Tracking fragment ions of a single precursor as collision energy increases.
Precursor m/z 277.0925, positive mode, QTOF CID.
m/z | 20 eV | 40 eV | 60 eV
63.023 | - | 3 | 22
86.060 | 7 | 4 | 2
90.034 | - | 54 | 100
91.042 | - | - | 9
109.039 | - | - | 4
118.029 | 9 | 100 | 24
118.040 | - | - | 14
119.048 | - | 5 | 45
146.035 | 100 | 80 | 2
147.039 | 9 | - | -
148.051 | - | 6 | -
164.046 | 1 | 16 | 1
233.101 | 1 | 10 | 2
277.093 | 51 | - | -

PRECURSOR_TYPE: [M+H]+
Proposed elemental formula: C12H12N4O4
Top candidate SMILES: OC(=O)C1COCCN1C(=O)c1ccc2[nH]nnc2c1
